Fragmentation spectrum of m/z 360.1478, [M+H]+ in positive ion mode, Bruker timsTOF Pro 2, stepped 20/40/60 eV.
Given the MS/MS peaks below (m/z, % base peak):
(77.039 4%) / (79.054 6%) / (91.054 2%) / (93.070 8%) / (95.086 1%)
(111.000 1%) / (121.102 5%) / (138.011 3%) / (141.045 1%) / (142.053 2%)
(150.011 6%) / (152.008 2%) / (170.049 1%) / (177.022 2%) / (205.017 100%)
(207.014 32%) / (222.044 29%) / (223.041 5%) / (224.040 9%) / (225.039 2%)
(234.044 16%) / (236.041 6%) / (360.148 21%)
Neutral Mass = 359.1401
Precursor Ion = C19H23ClN3O2+
Fragments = 234.044 C11H9ClN3O+; 222.044 C10H9ClN3O+; 205.017 C10H6ClN2O+; 93.070 C7H9+; 79.054 C6H7+
Diagnostic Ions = 77.039 = phenyl
Formula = C19H22ClN3O2
Rdbe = 10
Groups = amide, alcohol, benzene ring, imidazole, aryl chloride
Smiles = O=C(c1cn(-c2cccc(Cl)c2)cn1)N1CCC12CCC(CO)CC2
